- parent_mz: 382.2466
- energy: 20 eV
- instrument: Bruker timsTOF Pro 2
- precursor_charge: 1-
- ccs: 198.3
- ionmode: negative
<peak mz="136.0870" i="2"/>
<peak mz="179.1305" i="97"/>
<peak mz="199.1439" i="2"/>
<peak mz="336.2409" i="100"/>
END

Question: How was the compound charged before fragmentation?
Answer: [M+HCOO]-
Question: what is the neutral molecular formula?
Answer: C17H31N5O2
Question: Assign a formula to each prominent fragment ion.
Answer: 336.2409 C17H30N5O2-; 179.1305 C9H15N4-
Question: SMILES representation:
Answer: CCC(CC)(CNC(=O)N1CCn2c(C(C)C)nnc2C1C)OC
